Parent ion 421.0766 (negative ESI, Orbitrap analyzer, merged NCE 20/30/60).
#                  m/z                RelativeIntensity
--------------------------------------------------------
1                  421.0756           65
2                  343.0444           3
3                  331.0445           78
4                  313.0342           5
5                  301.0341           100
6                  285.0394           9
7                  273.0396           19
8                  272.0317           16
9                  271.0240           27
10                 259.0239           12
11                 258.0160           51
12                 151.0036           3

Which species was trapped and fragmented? [M-H]-. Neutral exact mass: 422.0849. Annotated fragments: 331.0445 C16H11O8-, 301.0341 C15H9O7-, 273.0396 C14H9O6-, 271.0240 C14H7O6-, 258.0160 C13H6O6-. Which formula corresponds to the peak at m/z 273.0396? C14H9O6-. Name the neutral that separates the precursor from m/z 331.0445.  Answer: C3H6O3. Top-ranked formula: C19H18O11. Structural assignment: O=c1c2cc(O)c(O)cc2oc2c(C3OC(CO)C(O)C(O)C3O)c(O)cc(O)c12. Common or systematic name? Isomangiferin. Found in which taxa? Iris domestica, Mangifera indica, Hypericum sikokumontanum, Hypericum maculatum and others.
